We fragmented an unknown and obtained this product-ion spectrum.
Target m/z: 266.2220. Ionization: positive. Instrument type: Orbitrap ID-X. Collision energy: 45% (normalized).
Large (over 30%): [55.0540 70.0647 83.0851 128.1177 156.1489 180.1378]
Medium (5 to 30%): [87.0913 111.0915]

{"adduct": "[M+H]+", "neutral_mass": "265.2154", "precursor_ion": "C15H28N3O+", "formula": "C15H27N3O", "groups": "amide, secondary amine, tertiary amine, piperazine, pyrrolidine", "smiles": "O=C(CC1CCCC1)N1CCC(N2CCNCC2)C1"}
